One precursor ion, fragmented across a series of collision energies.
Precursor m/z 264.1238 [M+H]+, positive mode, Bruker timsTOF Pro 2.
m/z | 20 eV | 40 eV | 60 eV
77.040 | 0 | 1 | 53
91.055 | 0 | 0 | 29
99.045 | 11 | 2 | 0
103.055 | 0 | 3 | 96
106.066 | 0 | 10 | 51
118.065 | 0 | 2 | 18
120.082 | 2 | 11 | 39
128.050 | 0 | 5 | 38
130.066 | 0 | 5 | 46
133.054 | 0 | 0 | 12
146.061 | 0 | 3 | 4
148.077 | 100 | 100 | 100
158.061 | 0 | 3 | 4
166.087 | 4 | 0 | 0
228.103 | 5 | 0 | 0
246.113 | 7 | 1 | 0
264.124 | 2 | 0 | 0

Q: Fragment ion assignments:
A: 148.077 C9H10NO+, 133.054 C8H7NO+, 130.066 C9H8N+, 128.050 C9H6N+, 120.082 C8H10N+, 118.065 C8H8N+, 106.066 C7H8N+, 103.055 C8H7+
Q: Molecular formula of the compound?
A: C14H17NO4
Q: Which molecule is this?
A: 3-[3-(oxolane-3-amido)phenyl]propanoic acid
Q: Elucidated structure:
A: O=C(O)CCc1cccc(NC(=O)C2CCOC2)c1
